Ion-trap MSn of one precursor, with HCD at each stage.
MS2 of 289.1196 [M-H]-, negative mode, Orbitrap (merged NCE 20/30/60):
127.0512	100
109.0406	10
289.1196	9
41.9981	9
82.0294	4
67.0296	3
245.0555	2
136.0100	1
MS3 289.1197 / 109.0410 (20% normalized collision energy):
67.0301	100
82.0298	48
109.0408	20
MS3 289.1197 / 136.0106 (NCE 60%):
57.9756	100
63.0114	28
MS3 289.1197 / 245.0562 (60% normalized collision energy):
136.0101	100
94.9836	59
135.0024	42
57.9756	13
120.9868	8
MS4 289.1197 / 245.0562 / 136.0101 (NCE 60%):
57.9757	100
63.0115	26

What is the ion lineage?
C15H17N2O4-, minus C10H12O3 gives C5H5N2O-
C15H17N2O4-, minus C3H8 gives C12H9N2O4-
Formula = C15H18N2O4
Smiles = COc1cccc(CCC(=O)NC2CCC(=O)NC2=O)c1
